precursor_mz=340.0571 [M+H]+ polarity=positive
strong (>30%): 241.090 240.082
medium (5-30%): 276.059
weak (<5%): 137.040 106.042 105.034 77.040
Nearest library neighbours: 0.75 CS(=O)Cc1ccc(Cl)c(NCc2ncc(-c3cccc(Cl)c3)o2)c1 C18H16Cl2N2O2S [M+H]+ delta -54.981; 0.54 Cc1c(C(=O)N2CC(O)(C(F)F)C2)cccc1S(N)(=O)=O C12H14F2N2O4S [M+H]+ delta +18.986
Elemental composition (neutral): C16H15ClFNO2S
Fragmentation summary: 276.059 C15H12ClFNO+, 241.090 C15H12FNO+, 240.082 C15H11FNO+
Deduced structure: Cc1ccc(F)c(C(=O)Nc2cc(CS(C)=O)ccc2Cl)c1
MS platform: Bruker timsTOF Pro 2
Which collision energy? 40 eV
CCS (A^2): 172.8
